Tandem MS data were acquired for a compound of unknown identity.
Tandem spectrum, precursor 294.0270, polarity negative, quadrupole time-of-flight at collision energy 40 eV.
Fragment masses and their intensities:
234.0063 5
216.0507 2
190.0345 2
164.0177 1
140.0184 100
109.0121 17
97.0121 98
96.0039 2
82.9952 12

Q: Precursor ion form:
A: [M-H]-
Q: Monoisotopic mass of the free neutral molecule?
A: 295.0337
Q: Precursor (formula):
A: C13H12NO3S2-
Q: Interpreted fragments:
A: 140.0184 C6H6NOS-; 109.0121 C6H5S-; 97.0121 C5H5S-
Q: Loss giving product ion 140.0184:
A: C7H6O2S
Q: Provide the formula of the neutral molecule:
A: C13H13NO3S2
Q: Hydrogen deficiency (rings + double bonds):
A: 8
Q: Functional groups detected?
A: carboxylic acid; amide; thiophene
Q: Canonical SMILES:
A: Cc1cscc1C(=O)NC(CC(=O)O)c1cccs1
